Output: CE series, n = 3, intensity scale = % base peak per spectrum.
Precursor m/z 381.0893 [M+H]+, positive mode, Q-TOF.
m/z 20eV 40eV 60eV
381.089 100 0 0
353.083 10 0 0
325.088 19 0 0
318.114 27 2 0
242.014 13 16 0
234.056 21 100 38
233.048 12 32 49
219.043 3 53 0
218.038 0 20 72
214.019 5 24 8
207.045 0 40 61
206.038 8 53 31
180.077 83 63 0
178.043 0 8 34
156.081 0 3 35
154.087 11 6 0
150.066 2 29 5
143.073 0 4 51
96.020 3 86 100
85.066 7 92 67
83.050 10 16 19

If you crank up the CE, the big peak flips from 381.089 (C17H19Cl2N4O2+) to 96.020 (C3H2N3O+).
formula: C17H18Cl2N4O2
smiles: C1COCCC1n1cc(C(=O)N2CCCc3c(Cl)cc(Cl)cc32)nn1
